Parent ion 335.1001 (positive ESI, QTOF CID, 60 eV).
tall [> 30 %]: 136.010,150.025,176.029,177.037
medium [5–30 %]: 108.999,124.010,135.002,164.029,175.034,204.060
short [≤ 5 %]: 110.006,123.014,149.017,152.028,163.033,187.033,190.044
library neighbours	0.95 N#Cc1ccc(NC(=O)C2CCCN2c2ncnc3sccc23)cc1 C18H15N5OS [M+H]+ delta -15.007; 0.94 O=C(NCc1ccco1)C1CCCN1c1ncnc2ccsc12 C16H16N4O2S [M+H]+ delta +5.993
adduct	[M+H]+
formula	C15H18N4OS2
smiles	O=C(C1CCCN1c1ncnc2ccsc12)N1CCSCC1
